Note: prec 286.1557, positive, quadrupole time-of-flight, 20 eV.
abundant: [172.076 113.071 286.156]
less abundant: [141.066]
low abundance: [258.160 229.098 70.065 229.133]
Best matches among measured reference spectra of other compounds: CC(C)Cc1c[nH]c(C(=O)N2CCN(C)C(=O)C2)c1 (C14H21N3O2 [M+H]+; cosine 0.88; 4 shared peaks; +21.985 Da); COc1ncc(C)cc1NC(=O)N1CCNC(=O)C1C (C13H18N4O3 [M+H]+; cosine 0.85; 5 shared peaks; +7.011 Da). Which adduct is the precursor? [M+H]+. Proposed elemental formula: C16H19N3O2. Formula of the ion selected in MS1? C16H20N3O2+. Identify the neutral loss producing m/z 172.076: C5H10N2O. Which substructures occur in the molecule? amide; lactam; benzene ring; indole; piperazine. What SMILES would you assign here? CCn1c(C(=O)N2CC(=O)NC(C)C2)cc2ccccc21.
